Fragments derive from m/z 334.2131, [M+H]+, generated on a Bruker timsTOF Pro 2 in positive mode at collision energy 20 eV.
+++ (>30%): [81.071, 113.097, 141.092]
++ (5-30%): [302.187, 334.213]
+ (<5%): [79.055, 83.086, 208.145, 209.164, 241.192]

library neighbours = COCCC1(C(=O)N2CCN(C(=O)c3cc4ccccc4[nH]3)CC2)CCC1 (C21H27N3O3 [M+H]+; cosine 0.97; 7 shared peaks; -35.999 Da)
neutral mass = 333.2052
formula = C18H27N3O3
rdbe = 7
groups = amide, methoxy, piperidine
name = N-{1-[1-(2-methoxyethyl)cyclobutanecarbonyl]piperidin-4-yl}-1H-pyrrole-2-carboxamide
smiles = COCCC1(C(=O)N2CCC(NC(=O)c3ccc[nH]3)CC2)CCC1
